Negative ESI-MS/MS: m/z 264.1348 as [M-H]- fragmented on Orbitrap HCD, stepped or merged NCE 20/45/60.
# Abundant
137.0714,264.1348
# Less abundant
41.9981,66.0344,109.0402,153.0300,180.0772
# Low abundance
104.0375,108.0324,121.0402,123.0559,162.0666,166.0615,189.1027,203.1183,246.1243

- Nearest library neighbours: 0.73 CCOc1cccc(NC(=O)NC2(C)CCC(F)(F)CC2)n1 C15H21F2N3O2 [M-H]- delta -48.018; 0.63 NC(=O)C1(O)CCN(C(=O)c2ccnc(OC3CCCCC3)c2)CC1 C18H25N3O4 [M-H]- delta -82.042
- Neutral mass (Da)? 265.1426
- Molecular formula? C13H19N3O3
- Parent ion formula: C13H18N3O3-
- Anything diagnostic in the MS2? 41.9981 = cyanate
- Identified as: N2-[(1-hydroxycyclopentyl)methyl]-N2-methyl-1H-pyrrole-2,4-dicarboxamide
- Structural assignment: CN(CC1(O)CCCC1)C(=O)c1cc(C(N)=O)c[nH]1
